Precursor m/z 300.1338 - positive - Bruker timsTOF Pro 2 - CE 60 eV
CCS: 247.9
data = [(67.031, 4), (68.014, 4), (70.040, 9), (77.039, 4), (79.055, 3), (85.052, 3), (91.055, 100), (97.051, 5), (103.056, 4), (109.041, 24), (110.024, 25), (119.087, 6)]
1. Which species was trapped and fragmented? [M+H]+
2. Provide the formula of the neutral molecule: C16H17N3O3
3. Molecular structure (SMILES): o1cnc(C(=O)N2CCNC(=O)C2c2ccccc2C)c1C
